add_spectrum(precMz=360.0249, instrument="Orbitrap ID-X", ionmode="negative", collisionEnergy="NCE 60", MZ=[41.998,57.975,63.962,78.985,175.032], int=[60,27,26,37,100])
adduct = [M+Cl]-
neutral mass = 325.0555
formula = C13H15N3O3S2
diagnostic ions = 41.998 = cyanate
rdbe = 8
name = 3-(2-methanesulfonylethyl)-1-(3-phenyl-1,2-thiazol-5-yl)urea
smiles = CS(=O)(=O)CCNC(=O)Nc1cc(-c2ccccc2)ns1
